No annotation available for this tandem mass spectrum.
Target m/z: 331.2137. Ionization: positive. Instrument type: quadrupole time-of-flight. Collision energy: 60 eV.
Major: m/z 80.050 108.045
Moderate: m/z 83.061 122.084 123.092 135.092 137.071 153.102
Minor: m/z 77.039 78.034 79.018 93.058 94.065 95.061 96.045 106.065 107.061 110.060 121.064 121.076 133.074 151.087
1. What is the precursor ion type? [M+H]+
2. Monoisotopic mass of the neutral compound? 330.2056
3. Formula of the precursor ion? C18H27N4O2+
4. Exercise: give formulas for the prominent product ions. 153.102 C8H13N2O+, 108.045 C6H6NO+, 80.050 C5H6N+
5. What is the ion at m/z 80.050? C5H6N+
6. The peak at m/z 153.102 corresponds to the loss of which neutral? C10H14N2O
7. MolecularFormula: C18H26N4O2
8. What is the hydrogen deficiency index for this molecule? 8
9. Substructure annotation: secondary amine; pyridine; pyrazole
10. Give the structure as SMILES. CC(C)Oc1ccc(CNCC2CCOC2c2ccnn2C)cn1
